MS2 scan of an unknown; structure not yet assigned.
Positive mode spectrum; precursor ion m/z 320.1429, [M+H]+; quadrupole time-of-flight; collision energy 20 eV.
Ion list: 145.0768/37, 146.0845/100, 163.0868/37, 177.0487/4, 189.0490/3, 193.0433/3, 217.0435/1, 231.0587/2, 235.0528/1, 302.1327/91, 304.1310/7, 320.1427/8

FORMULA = C16H21N3O2S
SMILES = CCN(C(=O)CS(=O)Cc1cn2c(C)cccc2n1)C1CC1
